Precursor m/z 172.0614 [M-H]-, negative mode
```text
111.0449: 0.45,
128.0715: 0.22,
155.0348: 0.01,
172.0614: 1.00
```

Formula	C7H11NO4
Precursor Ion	C7H10NO4-
Fragments	128.0715 C6H10NO2-, 111.0449 C6H7O2-
Class	Carboxylic acids and derivatives / Amino acids, peptides, and analogues
Groups	carboxylic acid; primary amine
Smiles	NC1(C(=O)O)CCC(C(=O)O)C1
Name	trans-ACPD
Instrument	Orbitrap ID-X
Collision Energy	20% (normalized)
